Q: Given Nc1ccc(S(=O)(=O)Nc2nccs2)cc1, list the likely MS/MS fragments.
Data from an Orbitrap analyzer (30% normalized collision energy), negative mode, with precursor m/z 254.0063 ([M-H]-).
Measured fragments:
strong (>30%): 97.9941 [C3H2N2S-] 156.0124 [C6H6NO2S-]
medium (5-30%): 254.0065 [C9H8N3O2S2-]
weak (<5%): 63.9621 [O2S-] 92.0502 [C6H6N-]
